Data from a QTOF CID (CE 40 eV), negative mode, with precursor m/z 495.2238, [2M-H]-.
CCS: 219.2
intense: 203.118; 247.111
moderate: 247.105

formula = C13H16N2O3
precursor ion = C26H31N4O6-
fragments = 203.118 C12H15N2O-
smiles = Cc1cccc(C(=O)N2CCC(C)(C(=O)O)C2)n1
name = 3-methyl-1-(6-methylpyridine-2-carbonyl)pyrrolidine-3-carboxylic acid
